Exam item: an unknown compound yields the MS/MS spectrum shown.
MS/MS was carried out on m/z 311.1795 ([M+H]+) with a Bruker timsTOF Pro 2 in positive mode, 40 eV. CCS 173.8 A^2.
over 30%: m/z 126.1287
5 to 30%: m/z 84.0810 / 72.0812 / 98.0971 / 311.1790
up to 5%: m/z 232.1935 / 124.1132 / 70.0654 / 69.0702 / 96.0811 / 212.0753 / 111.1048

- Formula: C16H26N2O2S
- Translate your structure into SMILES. c1c(NC2CCN(CCC)CC2)ccc(C)c1S(C)(=O)=O
